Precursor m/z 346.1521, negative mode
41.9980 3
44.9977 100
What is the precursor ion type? [M+HCOO]-
Molecular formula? C15H19N5O2
Any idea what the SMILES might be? c1(CCNC(=O)Nc2nn(C)cc2C)cccc(C(N)=O)c1
Chemical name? 3-(2-{[(1,4-dimethyl-1H-pyrazol-3-yl)carbamoyl]amino}ethyl)benzamide
Which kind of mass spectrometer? Orbitrap ID-X
Which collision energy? NCE 60
